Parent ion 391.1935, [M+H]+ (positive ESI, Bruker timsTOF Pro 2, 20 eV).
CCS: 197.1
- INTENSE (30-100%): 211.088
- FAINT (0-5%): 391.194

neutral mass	390.1856
precursor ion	C23H24FN4O+
fragments	211.088 C13H11N2O+
formula	C23H23FN4O
rdbe	14
groups	amide; aniline nitrogen; nitrile; benzene ring; indole; piperazine; aryl fluoride
smiles	N#CCCCn1cc(C(=O)N2CCN(c3ccc(F)cc3)CC2)c2ccccc21
